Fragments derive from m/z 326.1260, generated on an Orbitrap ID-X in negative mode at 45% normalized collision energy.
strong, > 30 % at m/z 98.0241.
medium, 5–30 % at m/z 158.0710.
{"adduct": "[M-H]-", "neutral_mass": "327.1331", "formula": "C16H17N5O3", "smiles": "Cn1nc(-c2cccnc2)cc1CNC(=O)CN1C(=O)CCC1=O"}
